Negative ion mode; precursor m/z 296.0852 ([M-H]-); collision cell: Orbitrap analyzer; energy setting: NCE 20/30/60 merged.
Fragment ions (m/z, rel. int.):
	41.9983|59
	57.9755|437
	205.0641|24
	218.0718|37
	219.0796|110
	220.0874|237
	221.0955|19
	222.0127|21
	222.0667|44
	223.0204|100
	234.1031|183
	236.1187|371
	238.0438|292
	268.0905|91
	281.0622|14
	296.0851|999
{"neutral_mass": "297.0936", "precursor_ion": "C16H14N3OS-", "fragments": "238.0438 C13H8N3S-; 236.1187 C15H14N3-; 57.9755 CNS-", "formula": "C16H15N3OS", "rdbe": "11", "class": "Benzoxazines", "groups": "aniline nitrogen, nitrile, benzene ring", "smiles": "Cn1c(C#N)ccc1-c1ccc2c(c1)C(C)(C)OC(=S)N2", "name": "Tanaproget"}
